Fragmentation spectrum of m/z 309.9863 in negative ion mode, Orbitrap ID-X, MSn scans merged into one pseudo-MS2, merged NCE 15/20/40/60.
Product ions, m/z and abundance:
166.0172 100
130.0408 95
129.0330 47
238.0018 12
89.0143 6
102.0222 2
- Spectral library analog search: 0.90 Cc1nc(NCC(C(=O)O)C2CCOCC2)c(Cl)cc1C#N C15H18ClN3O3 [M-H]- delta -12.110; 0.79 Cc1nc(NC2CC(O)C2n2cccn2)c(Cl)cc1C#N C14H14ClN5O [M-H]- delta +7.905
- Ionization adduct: [M-H]-
- Neutral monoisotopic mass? 310.9945
- From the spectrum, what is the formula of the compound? C11H6ClN3O6
- Ontology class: Organic acids and derivatives > Carboxylic acids and derivatives > Amino acids, peptides, and analogues
- Propose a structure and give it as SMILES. N#Cc1cc(NC(=O)C(=O)O)c(Cl)c(NC(=O)C(=O)O)c1
- Title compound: Lodoxamide
